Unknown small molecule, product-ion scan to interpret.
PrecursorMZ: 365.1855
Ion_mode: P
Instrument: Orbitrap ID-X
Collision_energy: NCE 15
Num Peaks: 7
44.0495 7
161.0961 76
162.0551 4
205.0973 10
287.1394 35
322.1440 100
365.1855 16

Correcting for [M+H]+, the parent compound comes out at 365.1855 - 1.0073 = 364.1782 Da.
Even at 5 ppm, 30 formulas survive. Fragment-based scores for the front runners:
C12H22F2N8O3 -0.2 ppm, 94%
C22H24N2O3 -1.3 ppm, 100%
C15H24N8OS -3.2 ppm, 94%
C9H23F3N8O4 -3.3 ppm, 98%
Rather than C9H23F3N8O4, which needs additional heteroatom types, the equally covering C22H24N2O3 is selected (-1.3 ppm, RDBE 12).
Proposed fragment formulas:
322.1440 C20H20NO3+, loss of C2H5N
287.1394 C16H19N2O3+, loss of C6H6
205.0973 C11H13N2O2+, loss of C11H12O
162.0551 C9H8NO2+, loss of C13H17NO
161.0961 C11H13O+, loss of C11H12N2O2
44.0495 C2H6N+, loss of C20H19NO3
Fragmentation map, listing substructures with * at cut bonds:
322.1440 *C(=O)c1ccccc1C(*)C(=O)NCC1(c2ccccc2OC)CC1
287.1394 *C(=O)N(C)CC(*)C(=O)NCC1(c2ccccc2OC)CC1
205.0973 *NC(=O)C1CN(C)C(=O)c2ccccc21
161.0961 *CC1(c2ccccc2OC)CC1
The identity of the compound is C1(=O)c2ccccc2C(C(=O)NCC2(c3ccccc3OC)CC2)CN1C, formula C22H24N2O3.
